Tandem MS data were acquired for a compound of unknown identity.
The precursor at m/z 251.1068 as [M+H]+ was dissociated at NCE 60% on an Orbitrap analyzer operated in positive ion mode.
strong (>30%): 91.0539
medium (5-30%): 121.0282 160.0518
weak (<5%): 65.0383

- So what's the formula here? C17H14O2
- Functional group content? benzene ring
- Propose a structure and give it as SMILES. O=c1cc(CCc2ccccc2)oc2ccccc12
- Compound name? 2-(2-Phenylethyl)chromone
- Organisms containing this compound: Aquilaria malaccensis, Aquilaria sinensis
